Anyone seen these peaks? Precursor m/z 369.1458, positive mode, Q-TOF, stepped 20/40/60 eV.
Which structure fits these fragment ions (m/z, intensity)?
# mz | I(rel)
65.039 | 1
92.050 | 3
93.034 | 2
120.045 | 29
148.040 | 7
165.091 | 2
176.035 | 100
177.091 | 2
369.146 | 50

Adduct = [M+H]+
Neutral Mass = 368.1372
Precursor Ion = C20H21N2O5+
Formula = C20H20N2O5
Smiles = COc1cc2c(cc1OC)CN(C(=O)c1cccc3c1oc(=O)n3C)CC2
